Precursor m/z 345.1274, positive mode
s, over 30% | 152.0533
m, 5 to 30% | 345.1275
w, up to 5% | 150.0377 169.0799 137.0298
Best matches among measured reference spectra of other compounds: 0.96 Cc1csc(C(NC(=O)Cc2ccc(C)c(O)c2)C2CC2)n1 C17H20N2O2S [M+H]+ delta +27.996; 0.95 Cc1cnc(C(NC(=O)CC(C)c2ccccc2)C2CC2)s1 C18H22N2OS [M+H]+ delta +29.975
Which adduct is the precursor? [M+H]+
Based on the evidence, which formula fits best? C18H20N2O3S
Major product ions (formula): 152.0533 C8H10NS+; 150.0377 C8H8NS+
In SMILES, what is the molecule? Cc1csc(C(NC(=O)CCc2ccc(C(=O)O)cc2)C2CC2)n1
Which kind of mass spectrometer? Bruker timsTOF Pro 2
Energy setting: 20 eV
CCS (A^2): 174.6
